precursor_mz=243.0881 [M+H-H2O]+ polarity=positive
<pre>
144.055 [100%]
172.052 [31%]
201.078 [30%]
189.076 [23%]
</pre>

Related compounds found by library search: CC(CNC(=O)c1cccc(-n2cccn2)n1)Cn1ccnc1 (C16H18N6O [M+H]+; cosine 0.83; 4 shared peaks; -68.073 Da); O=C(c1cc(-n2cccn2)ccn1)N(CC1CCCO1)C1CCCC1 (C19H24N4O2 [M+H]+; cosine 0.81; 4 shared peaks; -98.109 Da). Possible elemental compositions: C12H12N4O3 (+1.7 ppm), C12H20O2S2 (+3.5 ppm), C10H17N2O4P (-4.6 ppm), C11H16O7 (+6.9 ppm), C6H14F2N4O5 (-7.1 ppm); 23 CHNOPSFCl formulas within 10 ppm. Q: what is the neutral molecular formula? C12H12N4O3. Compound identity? 3-{[4-(1H-pyrazol-1-yl)pyridin-2-yl]formamido}propanoic acid. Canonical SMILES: O=C(O)CCNC(=O)c1cc(-n2cccn2)ccn1. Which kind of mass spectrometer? Bruker timsTOF Pro 2. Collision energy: stepped 20/40 eV. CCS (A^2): 150.3.
